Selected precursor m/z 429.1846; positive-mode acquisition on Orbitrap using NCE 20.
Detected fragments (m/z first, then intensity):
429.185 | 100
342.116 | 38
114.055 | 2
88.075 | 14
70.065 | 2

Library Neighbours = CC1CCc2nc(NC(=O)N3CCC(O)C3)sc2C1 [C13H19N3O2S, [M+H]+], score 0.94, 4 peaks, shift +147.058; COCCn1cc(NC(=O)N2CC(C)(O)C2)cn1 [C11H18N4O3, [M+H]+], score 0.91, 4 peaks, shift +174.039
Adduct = [M+H]+
Formula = C21H22F2N6O2
Class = Pyrrolidines / Phenylpyrrolidines
Smiles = O=C(Nc1cnn2ccc(N3CCCC3c3cc(F)ccc3F)nc12)N1CCC(O)C1
Name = Larotrectinib
